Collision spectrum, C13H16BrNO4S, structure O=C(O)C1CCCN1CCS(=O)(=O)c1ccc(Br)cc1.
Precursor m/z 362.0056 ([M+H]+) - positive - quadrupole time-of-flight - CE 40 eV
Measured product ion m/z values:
70.065,5[C4H8N+]  82.066,9[C5H8N+]  96.081,100[C6H10N+]  97.089,29[C6H11N+]  100.076,7[C5H10NO+]  128.071,9[C6H10NO2+]  142.089,4[C7H12NO2+]  218.909,4  316.001,38[C12H15BrNO2S+]
Ion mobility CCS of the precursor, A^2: 172.8
